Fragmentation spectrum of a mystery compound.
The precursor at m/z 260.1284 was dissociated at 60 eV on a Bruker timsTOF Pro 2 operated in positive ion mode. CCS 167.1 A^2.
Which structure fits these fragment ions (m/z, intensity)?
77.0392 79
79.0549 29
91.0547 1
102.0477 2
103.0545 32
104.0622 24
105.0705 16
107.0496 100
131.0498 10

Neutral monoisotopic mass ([M+H]+): 260.1284 - 1.0073 = 259.1211 Da
Entry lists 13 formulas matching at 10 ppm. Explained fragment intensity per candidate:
C15H17NO3 +1.1 ppm, 100%
C8H17N7OS -1.6 ppm, 97%
C12H18FNO4 -3.3 ppm, 86%
C9H18N5O2P +5.1 ppm, 97%
C8H14FN7O2 +7.0 ppm, 100%
Coverage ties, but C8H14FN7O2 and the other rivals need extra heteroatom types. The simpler C15H17NO3 is right (+1.1 ppm; RDBE 8).
Peak-by-peak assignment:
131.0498 C9H7O+, loss of C6H11NO2
107.0496 C7H7O+, loss of C8H11NO2
105.0705 C8H9+, loss of C7H9NO3
104.0622 C8H8+, loss of C7H10NO3
103.0545 C8H7+, loss of C7H11NO3
79.0549 C6H7+, loss of C9H11NO3
77.0392 C6H5+, loss of C9H13NO3; phenyl
This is 2-(4-{[(cyclopent-3-en-1-yl)formamido]methyl}phenyl)acetic acid (C15H17NO3): O=C(O)Cc1ccc(CNC(=O)C2CC=CC2)cc1
